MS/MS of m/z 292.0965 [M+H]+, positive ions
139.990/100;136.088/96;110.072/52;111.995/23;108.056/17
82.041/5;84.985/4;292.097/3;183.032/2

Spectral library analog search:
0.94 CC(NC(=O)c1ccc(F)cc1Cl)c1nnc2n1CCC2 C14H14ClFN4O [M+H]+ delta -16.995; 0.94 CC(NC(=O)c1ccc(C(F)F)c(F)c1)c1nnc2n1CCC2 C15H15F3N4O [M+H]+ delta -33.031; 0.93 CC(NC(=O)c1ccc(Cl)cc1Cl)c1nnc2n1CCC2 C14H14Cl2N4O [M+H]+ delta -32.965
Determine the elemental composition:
C13H14ClN5O
Product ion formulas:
139.990 C6H3ClNO+, 136.088 C7H10N3+, 111.995 C5H3ClN+, 110.072 C5H8N3+, 108.056 C5H6N3+, 82.041 C3H4N3+
Give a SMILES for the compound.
c1(C(=O)NC(C)c2nnc3n2CCC3)ccncc1Cl
MS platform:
Bruker timsTOF Pro 2
Which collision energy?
40 eV
CCS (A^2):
166.9
